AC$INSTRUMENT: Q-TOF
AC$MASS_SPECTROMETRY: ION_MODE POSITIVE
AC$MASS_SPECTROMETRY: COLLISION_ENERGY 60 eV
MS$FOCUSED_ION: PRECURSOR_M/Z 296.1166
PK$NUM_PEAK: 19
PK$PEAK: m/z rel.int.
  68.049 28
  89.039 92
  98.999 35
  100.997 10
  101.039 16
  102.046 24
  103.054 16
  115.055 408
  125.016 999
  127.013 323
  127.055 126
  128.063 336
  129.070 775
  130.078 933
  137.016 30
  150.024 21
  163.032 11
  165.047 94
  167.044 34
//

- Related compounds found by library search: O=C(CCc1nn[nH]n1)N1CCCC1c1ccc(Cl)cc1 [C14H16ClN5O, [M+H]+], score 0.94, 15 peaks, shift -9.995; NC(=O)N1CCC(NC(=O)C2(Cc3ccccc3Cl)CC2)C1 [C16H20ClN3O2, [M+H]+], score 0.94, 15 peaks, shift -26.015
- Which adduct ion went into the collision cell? [M+H]+
- Elemental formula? C14H18ClN3O2
- Precursor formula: C14H19ClN3O2+
- Note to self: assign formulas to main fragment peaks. 130.078 C10H10+, 129.070 C10H9+, 125.016 C7H6Cl+
- Chemical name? {3-[2-(4-chlorophenyl)pyrrolidin-1-yl]propanoyl}urea
- What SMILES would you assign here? c1(C2CCCN2CCC(=O)NC(N)=O)ccc(Cl)cc1
